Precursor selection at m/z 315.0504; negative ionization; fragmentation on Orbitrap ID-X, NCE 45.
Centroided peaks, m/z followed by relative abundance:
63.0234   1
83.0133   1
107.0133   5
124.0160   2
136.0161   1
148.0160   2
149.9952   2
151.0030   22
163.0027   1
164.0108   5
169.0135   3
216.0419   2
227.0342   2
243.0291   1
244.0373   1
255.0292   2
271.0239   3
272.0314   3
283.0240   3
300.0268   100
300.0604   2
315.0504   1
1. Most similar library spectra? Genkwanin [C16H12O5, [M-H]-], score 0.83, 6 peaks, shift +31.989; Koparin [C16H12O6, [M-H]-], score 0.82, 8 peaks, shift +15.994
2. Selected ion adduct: [M-H]-
3. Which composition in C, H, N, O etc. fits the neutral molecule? C16H12O7
4. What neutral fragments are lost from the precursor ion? CH3 (a methyl radical) to 300.0268
5. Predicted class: Phenylpropanoids and polyketides > Flavonoids
6. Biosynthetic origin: Shikimates and Phenylpropanoids / Flavonoids
7. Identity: Tamarixetin
8. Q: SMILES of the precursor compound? COc1ccc(-c2oc3cc(O)cc(O)c3c(=O)c2O)cc1O
9. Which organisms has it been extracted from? Ginkgo biloba, Chromolaena odorata, Tamarix senegalensis, among others
